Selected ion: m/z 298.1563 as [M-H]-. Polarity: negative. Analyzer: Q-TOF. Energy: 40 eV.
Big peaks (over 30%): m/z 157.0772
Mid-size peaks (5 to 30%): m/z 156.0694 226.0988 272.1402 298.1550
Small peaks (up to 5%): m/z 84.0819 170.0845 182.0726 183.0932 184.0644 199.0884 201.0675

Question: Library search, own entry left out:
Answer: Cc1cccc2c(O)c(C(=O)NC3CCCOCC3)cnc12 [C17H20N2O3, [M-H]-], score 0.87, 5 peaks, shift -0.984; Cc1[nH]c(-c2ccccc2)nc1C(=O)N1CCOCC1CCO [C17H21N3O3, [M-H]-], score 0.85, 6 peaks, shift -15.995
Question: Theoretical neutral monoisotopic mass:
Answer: 299.1634
Question: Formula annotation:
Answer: C17H21N3O2
Question: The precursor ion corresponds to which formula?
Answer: C17H20N3O2-
Question: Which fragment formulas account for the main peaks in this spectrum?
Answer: 272.1402 C15H18N3O2-, 226.0988 C13H12N3O-, 157.0772 C10H9N2-, 156.0694 C10H8N2-
Question: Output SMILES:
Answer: Cc1[nH]c(-c2ccccc2)nc1C(=O)N1CCOCCC1C
